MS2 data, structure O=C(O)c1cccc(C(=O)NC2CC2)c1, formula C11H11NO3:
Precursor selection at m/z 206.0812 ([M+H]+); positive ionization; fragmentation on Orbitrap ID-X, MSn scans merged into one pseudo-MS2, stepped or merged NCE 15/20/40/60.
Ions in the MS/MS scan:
65.039;0.80|75.023;0.09 "C6H3+"|93.034;0.04 "C6H5O+"|103.018;0.02 "C7H3O+"|111.044;0.03|121.028;0.21 "C7H5O2+"|139.039;0.11|149.023;1.00 "C8H5O3+"
